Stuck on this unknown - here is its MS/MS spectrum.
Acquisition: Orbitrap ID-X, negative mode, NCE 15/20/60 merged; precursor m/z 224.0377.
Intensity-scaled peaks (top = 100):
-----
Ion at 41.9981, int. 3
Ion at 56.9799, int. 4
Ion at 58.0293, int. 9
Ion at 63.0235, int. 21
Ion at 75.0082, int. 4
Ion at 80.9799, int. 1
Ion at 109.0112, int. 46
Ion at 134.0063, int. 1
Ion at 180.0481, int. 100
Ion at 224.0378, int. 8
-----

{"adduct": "[M-H]-", "neutral_mass": "225.0460", "precursor_ion": "C10H10NO3S-", "fragments": "180.0481 C9H10NOS-; 109.0112 C6H5S-; 58.0293 C2H4NO-", "neutral_losses": "CO2 (carbon dioxide) to 180.0481", "diagnostic_ions": "41.9981 = cyanate", "formula": "C10H11NO3S", "rdbe": "6", "groups": "carboxylic acid, amide, thiophene", "smiles": "CC(=O)N1CCc2sc(C(=O)O)cc2C1"}
